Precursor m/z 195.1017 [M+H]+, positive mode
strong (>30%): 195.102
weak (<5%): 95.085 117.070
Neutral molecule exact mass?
194.0943
What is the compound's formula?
C11H14O3
Fragmentation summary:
117.070 C9H9+
What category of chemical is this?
Organoheterocyclic compounds > Pyrans > Pyranones and derivatives
Molecular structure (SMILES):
CCC=Cc1c(OC)cc(=O)oc1C
MS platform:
Orbitrap ID-X
Collision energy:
NCE 20%
